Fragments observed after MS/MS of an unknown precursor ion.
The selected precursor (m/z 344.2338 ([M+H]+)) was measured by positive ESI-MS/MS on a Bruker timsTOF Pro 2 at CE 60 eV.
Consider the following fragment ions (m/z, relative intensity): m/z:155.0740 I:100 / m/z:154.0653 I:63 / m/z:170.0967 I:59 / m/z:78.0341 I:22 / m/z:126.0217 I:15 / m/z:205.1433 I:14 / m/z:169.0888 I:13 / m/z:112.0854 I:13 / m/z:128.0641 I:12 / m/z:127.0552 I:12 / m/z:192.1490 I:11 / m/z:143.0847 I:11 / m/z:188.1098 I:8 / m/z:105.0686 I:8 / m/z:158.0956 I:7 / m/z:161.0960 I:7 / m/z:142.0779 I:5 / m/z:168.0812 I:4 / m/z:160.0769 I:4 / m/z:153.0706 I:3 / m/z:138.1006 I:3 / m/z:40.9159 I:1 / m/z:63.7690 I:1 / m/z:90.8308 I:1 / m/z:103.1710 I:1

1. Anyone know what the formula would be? C20H29N3O2
2. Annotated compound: N-[2-(cyclopentylformamido)ethyl]-5-methyl-2-(pyrrolidin-1-yl)benzamide
3. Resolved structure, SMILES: O=C(NCCNC(=O)C1CCCC1)c1cc(C)ccc1N1CCCC1
